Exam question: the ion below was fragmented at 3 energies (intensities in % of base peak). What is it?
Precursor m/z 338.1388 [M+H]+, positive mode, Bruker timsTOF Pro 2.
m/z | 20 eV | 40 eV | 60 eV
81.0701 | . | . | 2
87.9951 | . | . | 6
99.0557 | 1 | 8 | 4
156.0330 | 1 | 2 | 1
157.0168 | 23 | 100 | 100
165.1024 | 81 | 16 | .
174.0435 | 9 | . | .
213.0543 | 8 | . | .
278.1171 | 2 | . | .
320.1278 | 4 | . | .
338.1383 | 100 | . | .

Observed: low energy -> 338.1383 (C15H21ClN5O2+) base peak; high energy -> 157.0168 (C6H6ClN2O+) base peak.
fragments	165.1024 C9H13N2O+; 157.0168 C6H6ClN2O+
formula	C15H20ClN5O2
smiles	Cc1nnc(CC2CCC(NC(=O)c3nn(C)c(C)c3Cl)C2)o1
